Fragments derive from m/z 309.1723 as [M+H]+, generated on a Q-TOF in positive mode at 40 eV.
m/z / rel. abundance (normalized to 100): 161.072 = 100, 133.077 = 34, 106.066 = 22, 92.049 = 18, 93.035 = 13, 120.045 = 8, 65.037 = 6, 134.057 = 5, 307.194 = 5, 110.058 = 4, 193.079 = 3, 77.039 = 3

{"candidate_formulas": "C15H29FOS2 (+2.1 ppm), C10H22ClFN8 (+3.3 ppm), C18H20N4O (+4.3 ppm), C13H26FN2O3P (-4.8 ppm); 23 CHNOPSFCl formulas within 10 ppm", "formula": "C18H20N4O", "precursor_ion": "C18H21N4O+", "fragments": "161.072 C9H9N2O+; 133.077 C8H9N2+; 106.066 C7H8N+", "diagnostic_ions": "77.039 = phenyl", "name": "N-[(1R,2R)-1-amino-2,3-dihydro-1H-inden-2-yl]-4-cyclopropyl-2-methylpyrimidine-5-carboxamide", "smiles": "Cc1ncc(C(=O)NC2Cc3ccccc3C2N)c(C2CC2)n1"}
